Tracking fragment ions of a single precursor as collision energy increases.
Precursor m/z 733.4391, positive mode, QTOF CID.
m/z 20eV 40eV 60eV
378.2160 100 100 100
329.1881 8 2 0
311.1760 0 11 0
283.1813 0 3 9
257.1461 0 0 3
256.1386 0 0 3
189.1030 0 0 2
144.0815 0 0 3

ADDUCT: [2M+Na]+
FRAGMENTS: 378.2160 C21H29N3NaO2+, 311.1760 C19H23N2O2+
FORMULA: C21H29N3O2
SMILES: CC(=O)N1CCN(c2ccccc2CNC(=O)C2CC23CCCC3)CC1
